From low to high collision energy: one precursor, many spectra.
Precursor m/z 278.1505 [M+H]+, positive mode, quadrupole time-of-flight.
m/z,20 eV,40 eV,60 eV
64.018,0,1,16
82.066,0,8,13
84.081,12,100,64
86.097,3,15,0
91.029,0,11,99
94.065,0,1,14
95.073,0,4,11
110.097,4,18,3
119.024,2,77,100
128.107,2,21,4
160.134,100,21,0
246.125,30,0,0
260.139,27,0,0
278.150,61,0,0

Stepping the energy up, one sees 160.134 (C8H18NO2+) lose its lead to 119.024 (C6H3N2O+).
FORMULA: C14H19N3O3
SMILES: COCC1CN(C(=O)c2cc(C#N)c[nH]2)CC(C)(C)O1
